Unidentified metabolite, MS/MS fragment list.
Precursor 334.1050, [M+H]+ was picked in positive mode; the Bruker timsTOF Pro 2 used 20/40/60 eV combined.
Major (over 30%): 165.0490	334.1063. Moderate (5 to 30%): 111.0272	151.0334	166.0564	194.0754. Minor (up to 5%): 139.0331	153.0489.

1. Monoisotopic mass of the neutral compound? 333.0970
2. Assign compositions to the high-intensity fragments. 194.0754 C9H12N3S+, 166.0564 C8H10N2S+, 165.0490 C8H9N2S+, 151.0334 C7H7N2S+, 111.0272 C6H7S+
3. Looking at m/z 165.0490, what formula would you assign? C8H9N2S+
4. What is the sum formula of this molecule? C16H19N3OS2
5. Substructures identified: amide; thiophene; imidazole; thiazole
6. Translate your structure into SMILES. Cc1cn2c(CN(C)C(=O)C(C)c3cccs3)c(C)nc2s1
